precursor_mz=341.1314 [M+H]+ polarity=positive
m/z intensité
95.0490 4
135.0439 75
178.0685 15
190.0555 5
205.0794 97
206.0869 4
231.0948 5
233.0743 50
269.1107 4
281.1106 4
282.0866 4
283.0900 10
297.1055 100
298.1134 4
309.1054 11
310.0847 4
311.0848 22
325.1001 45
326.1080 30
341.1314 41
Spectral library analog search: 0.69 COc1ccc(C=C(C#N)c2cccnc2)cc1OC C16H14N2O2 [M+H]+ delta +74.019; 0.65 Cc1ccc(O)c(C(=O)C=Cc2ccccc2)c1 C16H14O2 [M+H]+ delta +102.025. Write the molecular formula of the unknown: C19H20N2O2S. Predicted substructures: ketone, methoxy, benzene ring, pyridine, thiophene. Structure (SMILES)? CCc1c(C)nc2sc(C(=O)c3ccc(OC)cc3)c(N)c2c1C. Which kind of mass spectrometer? Orbitrap ID-X. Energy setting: 60% (normalized).
